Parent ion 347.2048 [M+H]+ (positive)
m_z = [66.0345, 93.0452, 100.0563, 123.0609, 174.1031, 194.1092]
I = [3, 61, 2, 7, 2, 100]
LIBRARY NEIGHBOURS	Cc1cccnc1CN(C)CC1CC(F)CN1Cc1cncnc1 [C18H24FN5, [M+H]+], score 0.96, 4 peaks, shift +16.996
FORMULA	C19H24F2N4
GROUPS	tertiary amine, benzene ring, pyrrolidine, pyrimidine, aryl fluoride
SMILES	Cc1ccc(F)c(CN(C)CC2CC(F)CN2Cc2cncnc2)c1
INSTRUMENT	Bruker timsTOF Pro 2
COLLISION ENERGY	40 eV
CCS	175.9
